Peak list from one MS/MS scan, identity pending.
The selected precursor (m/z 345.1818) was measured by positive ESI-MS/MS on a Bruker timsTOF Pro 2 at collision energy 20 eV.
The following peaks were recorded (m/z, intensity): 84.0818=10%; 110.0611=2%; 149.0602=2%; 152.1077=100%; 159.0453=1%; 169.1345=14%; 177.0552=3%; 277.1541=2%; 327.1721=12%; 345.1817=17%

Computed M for [M+H]+: 345.1818 - 1.0073 = 344.1745
The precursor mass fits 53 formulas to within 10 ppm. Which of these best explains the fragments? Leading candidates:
C12H24N8O2S +0.7 ppm, 89%
C19H24N2O4 +2.7 ppm, 91%
C17H26F2N2OS +3.3 ppm, 89%
Most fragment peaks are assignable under C19H24N2O4, so it is kept (+2.7 ppm, RDBE 9).
Fragments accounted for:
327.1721 C19H23N2O3+, loss of water (H2O)
169.1345 C9H17N2O+, loss of C10H8O3
152.1077 C9H14NO+, loss of C10H11NO3
84.0818 C5H10N+, loss of C14H15NO4; tetrahydropyridinium (piperidine type)
Pieces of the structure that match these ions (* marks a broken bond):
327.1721 *C(=O)c1ccccc1CCC(=O)NC1CCN(C(=O)C2CC2)CC1
169.1345 *NC1CCN(C(=O)C2CC2)CC1
152.1077 *C1CCN(C(=O)C2CC2)CC1
84.0818 *C1CCN(*)CC1
Answer: 2-{2-[(1-cyclopropanecarbonylpiperidin-4-yl)carbamoyl]ethyl}benzoic acid; C19H24N2O4; O=C(CCc1ccccc1C(=O)O)NC1CCN(C(=O)C2CC2)CC1
